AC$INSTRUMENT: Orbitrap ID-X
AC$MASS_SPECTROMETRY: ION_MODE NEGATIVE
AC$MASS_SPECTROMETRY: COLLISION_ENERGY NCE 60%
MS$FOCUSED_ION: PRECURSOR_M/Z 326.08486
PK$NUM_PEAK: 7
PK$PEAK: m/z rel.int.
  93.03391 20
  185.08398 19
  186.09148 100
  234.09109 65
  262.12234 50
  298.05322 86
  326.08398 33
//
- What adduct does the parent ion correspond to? [M-H]-
- Monoisotopic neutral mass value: 327.0929
- Formula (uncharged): C18H17NO3S
- Ion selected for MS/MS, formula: C18H16NO3S-
- Assign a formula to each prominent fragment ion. 298.05322 C16H12NO3S-; 186.09148 C12H12NO-; 185.08398 C12H11NO-
- Losses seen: C2H4 (ethylene) to 298.05322
- IHD? 11
- SMILES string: O=S(=O)(Nc1ccc2oc3c(c2c1)CCCC3)c1ccccc1
